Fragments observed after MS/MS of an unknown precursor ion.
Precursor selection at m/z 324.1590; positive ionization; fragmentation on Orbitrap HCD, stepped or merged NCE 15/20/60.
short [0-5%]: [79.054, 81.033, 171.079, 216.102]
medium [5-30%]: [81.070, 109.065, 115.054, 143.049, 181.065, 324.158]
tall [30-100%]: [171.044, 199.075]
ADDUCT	[M+H]+
FORMULA	C20H21NO3
GROUPS	amide; benzene ring; furan
SMILES	CCOc1ccc2ccccc2c1C(=O)NC(C)Cc1ccoc1
